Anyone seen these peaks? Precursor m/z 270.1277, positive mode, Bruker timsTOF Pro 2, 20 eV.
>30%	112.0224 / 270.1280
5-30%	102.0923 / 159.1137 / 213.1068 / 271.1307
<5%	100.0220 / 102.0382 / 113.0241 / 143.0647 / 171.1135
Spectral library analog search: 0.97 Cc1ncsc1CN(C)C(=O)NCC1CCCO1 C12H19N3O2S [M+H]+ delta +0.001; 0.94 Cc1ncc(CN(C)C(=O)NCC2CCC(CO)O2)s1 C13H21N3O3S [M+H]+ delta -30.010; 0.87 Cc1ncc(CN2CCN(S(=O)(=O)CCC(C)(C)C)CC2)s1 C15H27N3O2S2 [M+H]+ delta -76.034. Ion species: [M+H]+. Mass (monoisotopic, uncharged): 269.1198. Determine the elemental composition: C12H19N3O2S. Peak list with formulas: 171.1135 C8H15N2O2+; 159.1137 C7H15N2O2+; 112.0224 C5H6NS+; 102.0923 C5H12NO+. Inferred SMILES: Cc1ncc(CN(C)C(=O)NCC2CCCO2)s1.
